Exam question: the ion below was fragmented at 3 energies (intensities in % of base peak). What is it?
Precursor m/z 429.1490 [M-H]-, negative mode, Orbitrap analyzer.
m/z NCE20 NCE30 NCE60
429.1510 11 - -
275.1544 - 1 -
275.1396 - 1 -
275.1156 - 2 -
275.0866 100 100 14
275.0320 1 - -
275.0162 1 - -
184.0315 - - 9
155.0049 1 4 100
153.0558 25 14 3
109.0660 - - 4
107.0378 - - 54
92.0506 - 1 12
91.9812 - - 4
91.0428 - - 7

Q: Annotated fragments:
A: 155.0049 C6H5NO2S-, 153.0558 C8H9O3-, 107.0378 C6H5NO-, 92.0506 C6H6N-
Q: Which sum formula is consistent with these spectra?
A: C22H26N2O5S
Q: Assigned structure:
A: CN(Cc1ccccc1)S(=O)(=O)c1ccc(NC(=O)C2CCCCC2C(=O)O)cc1
Q: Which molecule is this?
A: 2-[(4-{[benzyl(methyl)amino]sulfonyl}anilino)carbonyl]cyclohexanecarboxylic acid
